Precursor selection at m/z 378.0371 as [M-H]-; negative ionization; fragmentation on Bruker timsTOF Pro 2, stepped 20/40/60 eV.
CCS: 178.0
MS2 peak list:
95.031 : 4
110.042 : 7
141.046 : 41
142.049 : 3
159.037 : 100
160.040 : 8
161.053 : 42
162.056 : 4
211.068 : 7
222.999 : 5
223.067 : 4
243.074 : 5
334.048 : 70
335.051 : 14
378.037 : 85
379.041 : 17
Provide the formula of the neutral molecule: C16H11F2N3O4S
Proposed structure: O=C(O)c1cc(F)ccc1NS(=O)(=O)c1cnn(-c2ccccc2F)c1
